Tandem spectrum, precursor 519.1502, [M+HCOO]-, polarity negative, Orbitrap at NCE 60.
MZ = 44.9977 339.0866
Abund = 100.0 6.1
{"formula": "C25H27FO6S", "groups": "alcohol, methoxy, benzene ring, thiophene, aryl fluoride", "smiles": "COC1(c2ccc(C)c(Cc3ccc(-c4ccccc4F)s3)c2)OC(CO)C(O)C(O)C1O"}
